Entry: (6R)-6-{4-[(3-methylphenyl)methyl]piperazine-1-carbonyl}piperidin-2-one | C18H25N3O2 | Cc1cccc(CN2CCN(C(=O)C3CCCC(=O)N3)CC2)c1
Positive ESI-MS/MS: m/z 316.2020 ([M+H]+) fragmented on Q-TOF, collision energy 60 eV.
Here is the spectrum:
add_peak(77.039, 33) / add_peak(79.054, 29) / add_peak(98.060, 2) / add_peak(103.055, 22) / add_peak(105.070, 100)
Ion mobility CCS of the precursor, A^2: 178.4
